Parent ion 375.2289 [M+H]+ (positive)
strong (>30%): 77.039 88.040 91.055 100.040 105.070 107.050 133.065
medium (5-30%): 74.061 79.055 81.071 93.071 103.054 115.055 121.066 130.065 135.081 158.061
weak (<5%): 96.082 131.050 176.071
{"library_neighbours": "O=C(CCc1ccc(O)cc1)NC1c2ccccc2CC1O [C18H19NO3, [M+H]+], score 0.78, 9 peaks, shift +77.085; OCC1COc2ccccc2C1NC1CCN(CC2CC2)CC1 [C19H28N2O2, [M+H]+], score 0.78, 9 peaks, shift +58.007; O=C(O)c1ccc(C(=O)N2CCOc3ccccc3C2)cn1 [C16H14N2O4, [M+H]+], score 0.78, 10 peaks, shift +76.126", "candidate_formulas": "C21H30N2O4 (+2.8 ppm), C19H32F2N2OS (+3.4 ppm), C11H28F2N8O4 (+3.9 ppm), C19H29F3N2O2 (+9.4 ppm); 41 CHNOPSFCl formulas within 10 ppm", "formula": "C21H30N2O4", "fragments": "133.065 C9H9O+, 107.050 C7H7O+, 105.070 C8H9+", "smiles": "CCOc1ccc(C2CC2NC(=O)N2CCOC3(CCOCC3)CC2)cc1", "name": "N-[(1R,2S)-2-(4-ethoxyphenyl)cyclopropyl]-3,7-dioxa-10-azaspiro[5.6]dodecane-10-carboxamide", "instrument": "Bruker timsTOF Pro 2", "collision_energy": "60 eV", "ccs": "204.4"}
